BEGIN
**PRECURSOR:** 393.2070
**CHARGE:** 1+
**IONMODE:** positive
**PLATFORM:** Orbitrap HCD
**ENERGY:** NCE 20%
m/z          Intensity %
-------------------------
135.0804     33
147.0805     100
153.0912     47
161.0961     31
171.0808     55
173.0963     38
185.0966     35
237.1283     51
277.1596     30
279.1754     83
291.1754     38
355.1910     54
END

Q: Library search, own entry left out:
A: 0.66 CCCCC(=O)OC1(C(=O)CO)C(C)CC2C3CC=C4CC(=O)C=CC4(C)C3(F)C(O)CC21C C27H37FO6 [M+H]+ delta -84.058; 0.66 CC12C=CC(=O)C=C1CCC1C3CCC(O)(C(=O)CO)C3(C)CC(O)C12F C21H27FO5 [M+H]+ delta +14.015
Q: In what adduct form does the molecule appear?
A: [M+H]+
Q: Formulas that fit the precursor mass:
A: C22H29FO5 (-0.5 ppm), C13H31F3N6S2 (-1.7 ppm), C17H33ClN4O2S (-4.0 ppm), C13H28F4N6OS (+4.0 ppm); 36 CHNOPSFCl formulas within 5 ppm
Q: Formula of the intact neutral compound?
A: C22H29FO5
Q: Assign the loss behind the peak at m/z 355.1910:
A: C3H2
Q: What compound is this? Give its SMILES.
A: CC1CC2C3CCC4=CC(=O)C=CC4(C)C3(F)C(O)CC2(C)C1(O)C(=O)CO
